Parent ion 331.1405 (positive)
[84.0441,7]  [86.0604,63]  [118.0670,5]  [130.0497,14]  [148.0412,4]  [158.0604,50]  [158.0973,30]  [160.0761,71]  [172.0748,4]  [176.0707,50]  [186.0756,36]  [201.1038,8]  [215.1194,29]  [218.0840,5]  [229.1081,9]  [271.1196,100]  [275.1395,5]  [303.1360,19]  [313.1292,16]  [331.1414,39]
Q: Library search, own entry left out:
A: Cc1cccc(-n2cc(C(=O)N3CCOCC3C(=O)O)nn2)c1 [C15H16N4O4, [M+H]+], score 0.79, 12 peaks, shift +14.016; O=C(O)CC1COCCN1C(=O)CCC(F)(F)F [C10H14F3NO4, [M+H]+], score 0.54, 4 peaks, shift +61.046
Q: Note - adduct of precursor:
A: [M+H]+
Q: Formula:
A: C16H18N4O4
Q: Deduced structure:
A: Cc1cccc(-n2cc(C(=O)N3CCOCC3CC(=O)O)nn2)c1
Q: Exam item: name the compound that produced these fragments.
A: 2-{4-[1-(3-methylphenyl)-1H-1,2,3-triazole-4-carbonyl]morpholin-3-yl}acetic acid
Q: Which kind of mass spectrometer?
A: Bruker timsTOF Pro 2
Q: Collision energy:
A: 20 eV
Q: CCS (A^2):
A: 178.1
